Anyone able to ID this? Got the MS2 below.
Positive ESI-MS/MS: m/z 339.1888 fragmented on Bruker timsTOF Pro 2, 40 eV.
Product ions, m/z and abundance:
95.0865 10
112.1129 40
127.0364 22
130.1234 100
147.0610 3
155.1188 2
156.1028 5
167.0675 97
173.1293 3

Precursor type [M+H]+; M(neutral) = 339.1888 - 1.0073 = 338.1815 Da.
34 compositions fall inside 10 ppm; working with C18H24F2N2O2 (+2.8 ppm; RDBE 7).
Annotated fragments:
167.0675 C10H9F2+, loss of C8H16N2O2
130.1234 C7H16NO+, loss of C11H9F2NO
127.0364 C7H5F2+, loss of C11H20N2O2
112.1129 C7H14N+, loss of C11H11F2NO2
95.0865 C7H11+, loss of C11H14F2N2O2
Fragment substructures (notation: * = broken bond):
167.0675 *C1CCCc2c(F)cc(F)cc21
130.1234 *N1CC(C)CC(CO)C1
127.0364 *Cc1c(*)cc(F)cc1F
112.1129 *CC1CC(C)CN(*)C1
Answer: C18H24F2N2O2, CC1CC(CO)CN(C(=O)NC2CCCc3c(F)cc(F)cc32)C1
